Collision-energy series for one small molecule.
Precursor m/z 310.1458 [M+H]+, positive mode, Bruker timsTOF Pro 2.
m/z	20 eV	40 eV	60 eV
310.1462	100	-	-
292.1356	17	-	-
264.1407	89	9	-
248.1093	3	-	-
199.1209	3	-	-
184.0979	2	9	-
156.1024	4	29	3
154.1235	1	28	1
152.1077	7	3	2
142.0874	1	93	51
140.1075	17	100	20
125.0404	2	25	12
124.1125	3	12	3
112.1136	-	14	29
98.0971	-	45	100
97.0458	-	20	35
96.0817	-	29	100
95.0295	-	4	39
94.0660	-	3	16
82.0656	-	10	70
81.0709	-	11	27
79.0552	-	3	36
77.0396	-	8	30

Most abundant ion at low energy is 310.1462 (C16H21FNO4+); at high energy it is 96.0817 (C6H10N+).
1. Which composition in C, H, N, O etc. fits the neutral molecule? C16H20FNO4
2. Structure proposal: O(CC(=O)N1CCCC(CC(=O)O)CC1)c1ccccc1F
3. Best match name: 2-{1-[2-(2-fluorophenoxy)acetyl]azepan-4-yl}acetic acid
